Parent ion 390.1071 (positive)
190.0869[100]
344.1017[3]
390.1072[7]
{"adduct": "[M+H]+", "formula": "C19H14F3N3O3", "precursor_ion": "C19H15F3N3O3+", "smiles": "O=C(O)C1CN(Cc2nc(-c3cc(F)c(F)c(F)c3)no2)Cc2ccccc21", "name": "2-{[3-(3,4,5-trifluorophenyl)-1,2,4-oxadiazol-5-yl]methyl}-1,2,3,4-tetrahydroisoquinoline-4-carboxylic acid", "instrument": "Bruker timsTOF Pro 2", "collision_energy": "20 eV", "ccs": "190.7"}
